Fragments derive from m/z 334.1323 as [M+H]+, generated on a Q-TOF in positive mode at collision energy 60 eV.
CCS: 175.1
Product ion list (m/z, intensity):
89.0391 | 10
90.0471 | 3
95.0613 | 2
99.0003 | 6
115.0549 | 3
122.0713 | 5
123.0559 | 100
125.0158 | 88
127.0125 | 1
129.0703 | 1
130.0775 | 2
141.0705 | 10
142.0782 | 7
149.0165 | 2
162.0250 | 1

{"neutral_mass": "333.1244", "precursor_ion": "C17H21ClN3O2+", "fragments": "142.0782 C11H10+, 141.0705 C11H9+, 125.0158 C7H6Cl+, 123.0559 C6H7N2O+, 89.0391 C7H5+", "diagnostic_ions": "125.0158 = chlorobenzyl", "formula": "C17H20ClN3O2", "rdbe": "9", "groups": "amide, benzene ring, pyrazole, aryl chloride", "smiles": "c1cc(CC2(NC(=O)c3nn(C)cc3C)CCOC2)ccc1Cl"}
